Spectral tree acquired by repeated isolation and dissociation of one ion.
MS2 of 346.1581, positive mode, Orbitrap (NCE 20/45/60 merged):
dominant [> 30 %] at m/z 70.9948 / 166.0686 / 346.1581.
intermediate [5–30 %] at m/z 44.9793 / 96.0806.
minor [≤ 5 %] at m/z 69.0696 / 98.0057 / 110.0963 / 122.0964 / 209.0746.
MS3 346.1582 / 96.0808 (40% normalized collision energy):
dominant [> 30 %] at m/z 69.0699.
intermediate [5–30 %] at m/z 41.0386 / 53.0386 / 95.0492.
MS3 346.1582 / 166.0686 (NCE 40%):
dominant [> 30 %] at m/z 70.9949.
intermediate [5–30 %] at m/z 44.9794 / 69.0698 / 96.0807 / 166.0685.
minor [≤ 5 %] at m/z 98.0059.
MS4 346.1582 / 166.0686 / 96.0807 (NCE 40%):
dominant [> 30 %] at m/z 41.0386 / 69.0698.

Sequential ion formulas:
C18H24N3O2S+, minus C12H14N2O2S gives C6H10N+
C18H24N3O2S+, minus C9H12N2O2 gives C9H12NS+, minus C3H2S gives C6H10N+
- Ionization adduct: [M+H]+
- What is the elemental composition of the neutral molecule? C18H23N3O2S
- Which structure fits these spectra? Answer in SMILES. C1CC1C1(C2CC2)NC(=O)N(Cc2csc(C3CCCC3)n2)C1=O
